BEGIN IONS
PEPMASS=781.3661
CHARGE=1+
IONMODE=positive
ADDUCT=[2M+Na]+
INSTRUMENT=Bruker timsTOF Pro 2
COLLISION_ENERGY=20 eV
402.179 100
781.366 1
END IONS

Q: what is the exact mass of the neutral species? 379.1896. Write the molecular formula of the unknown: C22H25N3O3. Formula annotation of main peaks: 402.179 C22H25N3NaO3+.
